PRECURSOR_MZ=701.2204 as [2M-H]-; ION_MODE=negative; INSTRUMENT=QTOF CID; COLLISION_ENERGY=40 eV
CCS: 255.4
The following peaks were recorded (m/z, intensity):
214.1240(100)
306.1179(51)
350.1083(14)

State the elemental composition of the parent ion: C34H41N2O10S2-. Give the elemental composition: C17H21NO5S. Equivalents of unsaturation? 8. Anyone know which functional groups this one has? carboxylic acid; amide; sulfone; benzene ring. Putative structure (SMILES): O=C(O)C1CS(=O)(=O)CCN1C(=O)CC1CC(c2ccccc2)C1.
